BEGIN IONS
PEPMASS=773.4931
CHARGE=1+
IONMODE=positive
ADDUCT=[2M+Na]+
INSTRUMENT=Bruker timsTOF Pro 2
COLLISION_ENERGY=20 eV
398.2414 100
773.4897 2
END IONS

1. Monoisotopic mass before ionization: 375.2522
2. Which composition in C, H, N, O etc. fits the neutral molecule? C21H33N3O3
3. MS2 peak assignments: 398.2414 C21H33N3NaO3+
